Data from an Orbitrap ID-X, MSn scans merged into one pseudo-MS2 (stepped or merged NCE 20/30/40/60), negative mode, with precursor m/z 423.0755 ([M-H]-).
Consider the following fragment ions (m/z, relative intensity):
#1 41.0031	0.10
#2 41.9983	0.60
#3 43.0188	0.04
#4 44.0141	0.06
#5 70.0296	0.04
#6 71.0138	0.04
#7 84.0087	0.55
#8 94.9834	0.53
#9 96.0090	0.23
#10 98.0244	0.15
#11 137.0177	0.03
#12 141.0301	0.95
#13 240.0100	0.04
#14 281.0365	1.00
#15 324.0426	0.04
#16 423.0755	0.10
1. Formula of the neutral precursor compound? C18H15F3N4O3S
2. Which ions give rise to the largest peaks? 281.0365 C13H8F3N2S-; 84.0087 C3H2NO2-; 41.9983 CNO-
3. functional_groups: amide; carbamate; benzene ring; thiophene; pyrazole; trifluoromethyl
4. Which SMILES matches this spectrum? c1(-n2nc(C)c3cc(C(=O)NCC4CNC(=O)O4)sc32)cccc(C(F)(F)F)c1
